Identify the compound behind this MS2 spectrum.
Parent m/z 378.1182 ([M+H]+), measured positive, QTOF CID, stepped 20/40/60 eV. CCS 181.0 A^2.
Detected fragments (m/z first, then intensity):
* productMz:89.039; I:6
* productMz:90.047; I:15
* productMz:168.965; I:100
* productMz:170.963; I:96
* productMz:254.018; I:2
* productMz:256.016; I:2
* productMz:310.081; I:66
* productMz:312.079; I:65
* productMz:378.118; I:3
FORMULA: C18H24BrN3O
SMILES: CC(C)(C)CC(=O)N(CCn1ccnc1)Cc1ccccc1Br
NAME: N-[(2-bromophenyl)methyl]-N-[2-(1H-imidazol-1-yl)ethyl]-3,3-dimethylbutanamide
